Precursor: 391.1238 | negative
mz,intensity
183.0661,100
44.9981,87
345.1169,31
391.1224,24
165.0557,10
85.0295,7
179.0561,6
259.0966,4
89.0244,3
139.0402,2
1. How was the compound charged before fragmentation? [M+HCOO]-
2. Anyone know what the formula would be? C15H22O9
3. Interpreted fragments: 183.0661 C9H11O4-; 165.0557 C9H9O3-; 44.9981 CHO2-
4. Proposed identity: Aucubin
5. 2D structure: OCC1=CC(O)C2C=COC(OC3OC(CO)C(O)C(O)C3O)C12
6. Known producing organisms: Veronica persica, Plantago lanceolata, among others
7. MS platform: Orbitrap ID-X
8. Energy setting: NCE 15%
